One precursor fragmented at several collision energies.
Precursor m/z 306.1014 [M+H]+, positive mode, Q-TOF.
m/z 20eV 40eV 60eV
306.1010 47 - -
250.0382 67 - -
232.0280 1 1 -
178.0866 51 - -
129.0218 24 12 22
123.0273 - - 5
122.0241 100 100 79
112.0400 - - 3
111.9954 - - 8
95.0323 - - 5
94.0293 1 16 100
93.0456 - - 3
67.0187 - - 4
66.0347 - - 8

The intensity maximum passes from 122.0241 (C6H4NO2+) at low energy to 94.0293 (C5H4NO+) at high energy.
1. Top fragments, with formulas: 250.0382 C11H9ClN3O2+, 178.0866 C10H12NO2+, 129.0218 C5H6ClN2+, 122.0241 C6H4NO2+, 94.0293 C5H4NO+
2. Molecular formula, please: C15H16ClN3O2
3. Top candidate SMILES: CC(C)COc1ncccc1C(=O)Nc1ncccc1Cl
